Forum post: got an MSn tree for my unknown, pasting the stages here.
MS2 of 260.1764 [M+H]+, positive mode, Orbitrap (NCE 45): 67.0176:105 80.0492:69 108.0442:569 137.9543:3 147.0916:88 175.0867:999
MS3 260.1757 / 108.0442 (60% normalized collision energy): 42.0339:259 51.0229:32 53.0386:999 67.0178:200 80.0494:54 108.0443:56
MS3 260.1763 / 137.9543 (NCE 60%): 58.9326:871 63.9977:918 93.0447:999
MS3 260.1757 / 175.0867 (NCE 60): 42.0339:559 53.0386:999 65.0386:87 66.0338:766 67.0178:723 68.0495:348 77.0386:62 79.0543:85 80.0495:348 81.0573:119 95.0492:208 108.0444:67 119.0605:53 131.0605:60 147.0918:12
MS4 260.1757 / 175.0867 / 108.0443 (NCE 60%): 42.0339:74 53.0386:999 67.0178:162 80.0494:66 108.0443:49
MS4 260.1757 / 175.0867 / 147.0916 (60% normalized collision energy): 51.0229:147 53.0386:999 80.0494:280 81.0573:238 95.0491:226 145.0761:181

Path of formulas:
C15H22N3O+, minus C5H11N gives C10H11N2O+, minus CO gives C9H11N2+
1. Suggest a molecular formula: C15H21N3O
2. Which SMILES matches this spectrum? Cc1nc(C2CC2)nc(C)c1C(=O)NCC1CCC1
